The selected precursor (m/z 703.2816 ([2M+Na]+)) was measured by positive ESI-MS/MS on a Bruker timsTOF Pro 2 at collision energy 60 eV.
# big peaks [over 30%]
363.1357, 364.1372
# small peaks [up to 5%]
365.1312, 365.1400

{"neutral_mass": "340.1457", "formula": "C16H24N2O4S"}
